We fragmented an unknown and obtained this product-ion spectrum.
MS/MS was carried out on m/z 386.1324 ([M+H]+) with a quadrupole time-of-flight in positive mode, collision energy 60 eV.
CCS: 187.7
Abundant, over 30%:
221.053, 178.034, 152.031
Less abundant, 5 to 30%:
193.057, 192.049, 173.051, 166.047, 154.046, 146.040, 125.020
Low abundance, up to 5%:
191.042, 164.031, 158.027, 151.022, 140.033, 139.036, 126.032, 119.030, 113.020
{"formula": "C20H17F2N3O3", "groups": "amide, methoxy, benzene ring, pyrazole, aryl fluoride", "smiles": "COc1ccc2c(c1)N(C(=O)c1cc(C)n(-c3ccc(F)cc3F)n1)CCO2"}
